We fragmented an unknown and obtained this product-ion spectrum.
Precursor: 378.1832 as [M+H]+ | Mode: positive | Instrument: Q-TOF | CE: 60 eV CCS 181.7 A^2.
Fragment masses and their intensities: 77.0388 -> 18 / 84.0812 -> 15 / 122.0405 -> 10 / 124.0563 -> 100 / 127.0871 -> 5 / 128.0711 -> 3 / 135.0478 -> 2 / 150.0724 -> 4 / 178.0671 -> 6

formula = C19H24FN3O4
smiles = CCOC(=O)N1CCC(NC(=O)C2CC(=O)N(c3ccccc3F)C2)CC1
